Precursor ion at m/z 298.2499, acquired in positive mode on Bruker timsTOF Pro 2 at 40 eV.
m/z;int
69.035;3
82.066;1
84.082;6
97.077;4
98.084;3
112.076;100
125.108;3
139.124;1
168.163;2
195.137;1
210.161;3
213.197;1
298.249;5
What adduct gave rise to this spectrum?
[M+H]+
Enter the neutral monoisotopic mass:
297.2416
Based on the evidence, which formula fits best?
C16H31N3O2
Q: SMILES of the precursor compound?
CC(C)(C)C(O)CN1CCN(CCN2CCCC2=O)CC1
